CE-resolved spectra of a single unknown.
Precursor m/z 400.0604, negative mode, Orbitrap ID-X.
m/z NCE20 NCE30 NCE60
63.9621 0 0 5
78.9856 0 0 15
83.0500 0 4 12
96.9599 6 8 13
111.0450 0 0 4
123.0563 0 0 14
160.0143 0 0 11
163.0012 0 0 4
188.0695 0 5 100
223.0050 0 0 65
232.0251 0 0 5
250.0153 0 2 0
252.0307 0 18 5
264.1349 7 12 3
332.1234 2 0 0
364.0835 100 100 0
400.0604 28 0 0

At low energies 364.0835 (C15H17F3NO4S-) dominates the spectrum; 188.0695 (C9H9F3N-) does so at high energies.
adduct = [M+Cl]-
fragments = 364.0835 C15H17F3NO4S-, 223.0050 C8H6F3O2S-, 188.0695 C9H9F3N-, 96.9599 HO4S-, 83.0500 C5H7O-, 78.9856 CH3O2S-
formula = C15H18F3NO4S
smiles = CS(=O)(=O)c1cc(CNC(=O)C2(O)CCCC2)cc(C(F)(F)F)c1
